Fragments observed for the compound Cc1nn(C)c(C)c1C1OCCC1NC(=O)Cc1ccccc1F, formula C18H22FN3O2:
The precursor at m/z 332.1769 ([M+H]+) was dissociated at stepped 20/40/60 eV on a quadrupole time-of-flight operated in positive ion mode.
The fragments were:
strong (>30%): 222.093 [C12H13FNO2+] 109.046 [C7H6F+] 332.178 [C18H23FN3O2+] 111.093 [C6H11N2+] 86.061 [C4H8NO+] 196.146
medium (5-30%): 178.135 123.093
